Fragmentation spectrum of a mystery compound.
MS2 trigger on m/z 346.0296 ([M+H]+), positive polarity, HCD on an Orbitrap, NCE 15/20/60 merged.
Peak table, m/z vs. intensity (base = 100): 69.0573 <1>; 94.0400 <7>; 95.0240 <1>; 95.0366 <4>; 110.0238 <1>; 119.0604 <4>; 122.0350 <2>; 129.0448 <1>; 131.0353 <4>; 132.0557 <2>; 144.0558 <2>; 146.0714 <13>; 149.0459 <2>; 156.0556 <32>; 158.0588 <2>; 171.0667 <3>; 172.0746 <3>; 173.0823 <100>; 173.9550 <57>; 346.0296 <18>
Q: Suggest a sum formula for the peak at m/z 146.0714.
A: C8H8N3+
Q: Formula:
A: C14H12BrN5O
Q: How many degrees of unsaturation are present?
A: 11
Q: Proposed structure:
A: N#Cc1nccnc1N1CCC(Oc2ccncc2Br)C1
